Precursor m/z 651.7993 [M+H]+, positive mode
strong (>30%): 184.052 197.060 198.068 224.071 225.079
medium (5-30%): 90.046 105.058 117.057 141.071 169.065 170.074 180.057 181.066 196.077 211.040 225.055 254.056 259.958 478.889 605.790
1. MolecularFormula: C15H12I3NO4
2. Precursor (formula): C15H13I3NO4+
3. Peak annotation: 478.889 C14H11I2NO2+; 259.958 C8H7INO+
4. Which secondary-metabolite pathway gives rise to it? Amino acids and Peptides / Small peptides
5. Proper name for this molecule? liothyronine
6. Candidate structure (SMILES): c1(I)cc(CC(N)C(=O)O)cc(I)c1Oc1ccc(O)c(I)c1
7. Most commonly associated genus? Homo
8. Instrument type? Orbitrap ID-X
9. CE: merged NCE 20/30/60
